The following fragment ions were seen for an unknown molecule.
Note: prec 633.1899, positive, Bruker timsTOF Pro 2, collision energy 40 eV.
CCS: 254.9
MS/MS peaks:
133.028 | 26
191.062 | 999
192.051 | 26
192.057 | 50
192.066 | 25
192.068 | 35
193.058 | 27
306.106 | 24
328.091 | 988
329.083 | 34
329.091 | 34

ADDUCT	[2M+Na]+
PRECURSOR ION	C30H32F2N6NaO2S2+
FORMULA	C15H16FN3OS
GROUPS	urea; benzene ring; thiazole; aryl fluoride
NAME	1-(2-fluorophenyl)-3-(6-methyl-4,5,6,7-tetrahydro-1,3-benzothiazol-2-yl)urea
SMILES	CC1CCc2nc(NC(=O)Nc3ccccc3F)sc2C1
